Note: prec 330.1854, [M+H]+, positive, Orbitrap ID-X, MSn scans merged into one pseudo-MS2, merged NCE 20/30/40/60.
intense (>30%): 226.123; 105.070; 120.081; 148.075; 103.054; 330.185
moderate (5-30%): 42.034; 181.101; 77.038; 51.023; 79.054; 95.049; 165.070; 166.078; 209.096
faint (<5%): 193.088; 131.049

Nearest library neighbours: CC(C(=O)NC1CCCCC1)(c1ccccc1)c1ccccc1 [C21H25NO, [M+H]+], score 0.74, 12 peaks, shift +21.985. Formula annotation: C23H23NO. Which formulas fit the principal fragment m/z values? 226.123 C15H16NO+, 148.075 C9H10NO+, 120.081 C8H10N+, 105.070 C8H9+, 103.054 C8H7+. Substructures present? amide, benzene ring. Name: 2,2-diphenyl-N-(1-phenylethyl)propanamide. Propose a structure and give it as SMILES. c1ccccc1C(C)(C(=O)NC(C)c1ccccc1)c1ccccc1.
